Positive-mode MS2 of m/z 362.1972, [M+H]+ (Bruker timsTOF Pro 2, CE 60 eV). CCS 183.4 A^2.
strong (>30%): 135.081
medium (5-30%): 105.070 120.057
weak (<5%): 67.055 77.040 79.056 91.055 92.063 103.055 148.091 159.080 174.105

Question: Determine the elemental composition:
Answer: C20H27NO5
Question: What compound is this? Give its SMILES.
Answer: COc1cc(C2(C(=O)N3CCOC(CC(=O)O)C3)CCCC2)ccc1C
